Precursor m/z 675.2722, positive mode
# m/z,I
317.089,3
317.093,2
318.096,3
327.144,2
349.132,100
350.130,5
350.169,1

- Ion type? [2M+Na]+
- State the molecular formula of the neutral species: C19H19FN2O2
- Which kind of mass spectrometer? Bruker timsTOF Pro 2
- Which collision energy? 20 eV
- Collision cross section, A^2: 249.8
